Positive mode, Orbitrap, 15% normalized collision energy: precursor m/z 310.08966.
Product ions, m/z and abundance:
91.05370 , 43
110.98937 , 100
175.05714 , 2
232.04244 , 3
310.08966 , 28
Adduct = [M+H]+
Neutral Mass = 309.0823
Formula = C18H15NO2S
Smiles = O=C(Nc1ccccc1OCc1ccccc1)c1cccs1
